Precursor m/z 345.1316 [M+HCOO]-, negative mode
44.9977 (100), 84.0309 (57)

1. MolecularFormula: C14H16N6O2
2. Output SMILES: CC(O)c1ccc(-c2ccc(CNn3nnnc3N)o2)cc1
3. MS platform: Orbitrap ID-X
4. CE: NCE 20
